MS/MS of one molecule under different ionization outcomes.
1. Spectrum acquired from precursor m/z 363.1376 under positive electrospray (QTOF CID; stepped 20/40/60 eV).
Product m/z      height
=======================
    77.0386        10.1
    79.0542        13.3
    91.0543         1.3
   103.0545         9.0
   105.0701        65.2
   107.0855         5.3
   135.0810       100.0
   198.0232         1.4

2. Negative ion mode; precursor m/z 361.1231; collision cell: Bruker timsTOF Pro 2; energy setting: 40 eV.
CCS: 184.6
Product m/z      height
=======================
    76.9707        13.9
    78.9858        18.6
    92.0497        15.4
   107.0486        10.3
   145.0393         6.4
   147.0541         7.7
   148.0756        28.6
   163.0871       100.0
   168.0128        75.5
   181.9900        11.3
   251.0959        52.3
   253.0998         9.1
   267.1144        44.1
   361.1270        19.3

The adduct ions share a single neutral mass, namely 362.1303 from 363.1376 as [M+H]+, 362.1304 from 361.1231 as [M-H]-.
1. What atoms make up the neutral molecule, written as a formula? C18H22N2O4S
2. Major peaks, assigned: from the [M-H]- precursor, 267.1144 C16H15N2O2-; 251.0959 C16H13NO2-; 168.0128 C7H6NO2S-; 163.0871 C9H11N2O-; 148.0756 C9H10NO-
3. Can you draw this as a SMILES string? COc1ccc(C)cc1CN(C)C(=O)c1ccccc1NS(C)(=O)=O
